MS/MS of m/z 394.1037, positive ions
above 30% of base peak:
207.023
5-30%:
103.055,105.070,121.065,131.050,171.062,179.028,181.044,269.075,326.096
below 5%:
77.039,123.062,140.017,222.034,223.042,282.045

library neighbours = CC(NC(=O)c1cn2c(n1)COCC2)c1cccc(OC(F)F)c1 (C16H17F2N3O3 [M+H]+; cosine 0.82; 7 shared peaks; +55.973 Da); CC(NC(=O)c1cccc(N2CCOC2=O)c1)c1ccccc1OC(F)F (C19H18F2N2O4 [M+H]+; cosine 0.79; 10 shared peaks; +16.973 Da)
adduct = [M+H]+
neutral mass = 393.0959
candidate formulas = C18H17F2N3O3S (+1.4 ppm), C15H24ClN3O3S2 (+4.2 ppm), C16H11N9O4 (+7.7 ppm); 160 CHNOPSFCl formulas within 10 ppm
formula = C18H17F2N3O3S
fragments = 181.044 C8H9N2OS+; 179.028 C8H7N2OS+; 171.062 C9H9F2O+; 121.065 C8H9O+; 105.070 C8H9+
smiles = Cc1c(C(=O)NCCc2ccc(OC(F)F)cc2)sc2ncn(C)c(=O)c12
instrument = Bruker timsTOF Pro 2
collision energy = 40 eV
ccs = 184.7
